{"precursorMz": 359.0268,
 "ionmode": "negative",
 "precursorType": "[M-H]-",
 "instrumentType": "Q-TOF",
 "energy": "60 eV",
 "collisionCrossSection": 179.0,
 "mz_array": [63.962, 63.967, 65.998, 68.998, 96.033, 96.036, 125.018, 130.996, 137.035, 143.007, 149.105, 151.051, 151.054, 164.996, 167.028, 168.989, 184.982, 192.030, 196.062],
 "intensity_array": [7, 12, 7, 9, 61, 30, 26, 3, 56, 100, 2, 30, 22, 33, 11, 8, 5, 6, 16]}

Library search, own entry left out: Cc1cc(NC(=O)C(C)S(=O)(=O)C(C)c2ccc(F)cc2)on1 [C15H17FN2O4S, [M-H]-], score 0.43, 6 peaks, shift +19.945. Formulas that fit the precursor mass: C10H19Cl2N4O2PS (-0.7 ppm), C14H14ClFN2O4S (-1.7 ppm), C15H15ClFO5P (+3.1 ppm); 163 CHNOPSFCl formulas within 10 ppm. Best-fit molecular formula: C14H14ClFN2O4S. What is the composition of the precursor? C14H13ClFN2O4S-. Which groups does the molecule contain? amide, sulfone, benzene ring, aryl fluoride, aryl chloride. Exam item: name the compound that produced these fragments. 2-[(2-chloro-6-fluorophenyl)methanesulfonyl]-N-(3-methyl-1,2-oxazol-5-yl)propanamide. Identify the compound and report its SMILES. Cc1cc(NC(=O)C(C)S(=O)(=O)Cc2c(F)cccc2Cl)on1.
